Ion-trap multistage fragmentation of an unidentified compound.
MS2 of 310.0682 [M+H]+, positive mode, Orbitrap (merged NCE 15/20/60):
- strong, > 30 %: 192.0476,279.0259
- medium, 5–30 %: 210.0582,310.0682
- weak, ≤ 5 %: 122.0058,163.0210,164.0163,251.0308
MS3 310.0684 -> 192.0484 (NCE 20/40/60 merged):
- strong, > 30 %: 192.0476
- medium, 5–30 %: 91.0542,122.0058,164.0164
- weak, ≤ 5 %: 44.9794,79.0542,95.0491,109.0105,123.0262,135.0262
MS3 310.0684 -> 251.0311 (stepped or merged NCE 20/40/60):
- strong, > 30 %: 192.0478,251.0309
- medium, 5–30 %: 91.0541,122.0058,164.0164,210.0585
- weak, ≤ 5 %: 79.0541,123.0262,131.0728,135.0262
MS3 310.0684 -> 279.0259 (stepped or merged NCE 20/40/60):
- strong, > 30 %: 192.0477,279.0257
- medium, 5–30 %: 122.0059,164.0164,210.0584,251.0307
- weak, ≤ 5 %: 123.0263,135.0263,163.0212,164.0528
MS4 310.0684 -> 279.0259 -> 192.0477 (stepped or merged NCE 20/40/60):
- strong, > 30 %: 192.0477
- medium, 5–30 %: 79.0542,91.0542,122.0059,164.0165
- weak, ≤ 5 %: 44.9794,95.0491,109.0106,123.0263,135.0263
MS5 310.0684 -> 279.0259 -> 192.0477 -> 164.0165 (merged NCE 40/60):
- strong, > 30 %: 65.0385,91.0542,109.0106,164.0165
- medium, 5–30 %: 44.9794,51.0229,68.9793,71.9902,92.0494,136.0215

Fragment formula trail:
C13H16N3O2S2+ -(C2H5NO)-> C11H11N2OS2+
C13H16N3O2S2+ -(CH5N)-> C12H11N2O2S2+
FORMULA: C13H15N3O2S2
SMILES: CNC(=O)CSc1nc2sc3c(c2c(=O)[nH]1)CCCC3
